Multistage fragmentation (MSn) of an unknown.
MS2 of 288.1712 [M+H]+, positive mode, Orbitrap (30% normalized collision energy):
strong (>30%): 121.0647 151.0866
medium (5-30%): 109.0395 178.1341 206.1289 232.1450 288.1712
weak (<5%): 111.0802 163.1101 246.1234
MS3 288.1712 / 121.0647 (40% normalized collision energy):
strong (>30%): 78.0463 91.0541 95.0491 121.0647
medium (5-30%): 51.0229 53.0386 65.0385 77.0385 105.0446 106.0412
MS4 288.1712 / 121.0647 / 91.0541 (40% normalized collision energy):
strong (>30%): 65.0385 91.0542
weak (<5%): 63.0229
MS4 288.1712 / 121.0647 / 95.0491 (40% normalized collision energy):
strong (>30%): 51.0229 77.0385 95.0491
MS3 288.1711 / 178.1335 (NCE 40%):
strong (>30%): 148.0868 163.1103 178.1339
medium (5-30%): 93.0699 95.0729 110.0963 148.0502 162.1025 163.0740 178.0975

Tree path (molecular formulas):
C16H22N3O2+, minus C8H13N3O gives C8H9O+, minus CH2O gives C7H7+
C16H22N3O2+, minus C8H13N3O gives C8H9O+, minus C2H2 gives C6H7O+
Write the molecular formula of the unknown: C16H21N3O2
Structure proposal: COc1ccc(CNC(=O)c2cnn(C(C)C)c2C)cc1
